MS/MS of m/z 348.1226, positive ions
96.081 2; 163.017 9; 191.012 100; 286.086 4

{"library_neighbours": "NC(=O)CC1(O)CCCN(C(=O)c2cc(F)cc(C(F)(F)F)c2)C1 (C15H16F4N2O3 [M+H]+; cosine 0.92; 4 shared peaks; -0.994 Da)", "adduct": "[M+H]+", "formula": "C16H17F4NO3", "precursor_ion": "C16H18F4NO3+", "fragments": "286.086 C14H12F4NO+, 191.012 C8H3F4O+, 163.017 C7H3F4+", "smiles": "O=C(O)CC1CCCN(C(=O)c2cc(F)cc(C(F)(F)F)c2)CC1", "instrument": "Bruker timsTOF Pro 2", "collision_energy": "40 eV", "ccs": "174.1"}
